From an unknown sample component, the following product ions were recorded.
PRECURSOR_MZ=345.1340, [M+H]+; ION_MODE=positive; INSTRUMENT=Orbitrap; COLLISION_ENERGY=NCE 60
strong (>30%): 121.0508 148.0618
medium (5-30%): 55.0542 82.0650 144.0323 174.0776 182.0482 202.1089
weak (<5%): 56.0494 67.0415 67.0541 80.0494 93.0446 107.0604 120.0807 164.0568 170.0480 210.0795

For [M+H]+ the neutral molecule weighs 345.1340 - 1.0073 = 344.1267.
5 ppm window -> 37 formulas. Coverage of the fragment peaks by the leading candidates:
C12H20N6O4S +0.1 ppm, 100%
C10H14F2N10O2 -0.6 ppm, 97%
C15H17ClN8 +0.7 ppm, 100%
C11H18FN8O2P -2.1 ppm, 100%
C12H18ClFN8O -2.6 ppm, 100%
Rather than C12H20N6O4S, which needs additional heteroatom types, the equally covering C15H17ClN8 is selected (+0.7 ppm, RDBE 11).
Formulas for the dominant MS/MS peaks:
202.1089 C10H12N5+, loss of C5H6ClN3
148.0618 C6H6N5+, loss of C9H12ClN3
121.0508 C5H5N4+, loss of C10H13ClN4
82.0650 C5H8N+, loss of C10H10ClN7
55.0542 C4H7+, loss of C11H11ClN8
Cleaved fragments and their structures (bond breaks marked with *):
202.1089 *C1CCN(c2ccc3nncn3n2)CC1
121.0508 *c1ccc2nncn2n1
82.0650 *C1CCN(*)CC1
Final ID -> CN(c1ncc(Cl)cn1)C1CCN(c2ccc3nncn3n2)CC1 | C15H17ClN8
